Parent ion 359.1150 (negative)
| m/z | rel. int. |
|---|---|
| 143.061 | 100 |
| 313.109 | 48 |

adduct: [M+HCOO]-
formula: C19H14N4O
precursor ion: C20H15N4O3-
fragments: 313.109 C19H13N4O-, 143.061 C9H7N2-
groups: urea, benzene ring, pyridine
smiles: O=C(Nc1ccc2ncccc2c1)Nc1ccc2ncccc2c1
name: 1,3-Di-6-quinolylurea
instrument: Orbitrap ID-X
collision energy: merged NCE 15/20/60
